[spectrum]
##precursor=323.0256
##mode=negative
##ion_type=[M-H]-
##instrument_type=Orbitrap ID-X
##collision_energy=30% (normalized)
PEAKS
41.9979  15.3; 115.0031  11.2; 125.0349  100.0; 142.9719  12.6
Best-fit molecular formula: C14H13ClN2O3S. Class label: 1-benzothiophenes. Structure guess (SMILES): O=C(NNC(=O)C1CC1)c1sc2cc(OC)ccc2c1Cl.
